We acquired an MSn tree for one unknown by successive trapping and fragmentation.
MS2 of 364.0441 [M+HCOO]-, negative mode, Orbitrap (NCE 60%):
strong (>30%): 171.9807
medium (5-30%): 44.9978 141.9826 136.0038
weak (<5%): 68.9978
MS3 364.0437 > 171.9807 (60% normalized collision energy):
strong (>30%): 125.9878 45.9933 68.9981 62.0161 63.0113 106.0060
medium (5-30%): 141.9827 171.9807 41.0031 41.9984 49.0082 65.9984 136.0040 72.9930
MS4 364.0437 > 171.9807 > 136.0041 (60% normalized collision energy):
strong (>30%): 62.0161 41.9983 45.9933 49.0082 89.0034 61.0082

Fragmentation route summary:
C13H15ClNO9- -(C7H12O6)-> C6H3ClNO3- -(ClH)-> C6H2NO3-
Top-ranked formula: C12H14ClNO7. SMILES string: CC1OC(Oc2ccc([N+](=O)[O-])cc2Cl)C(O)C(O)C1O.
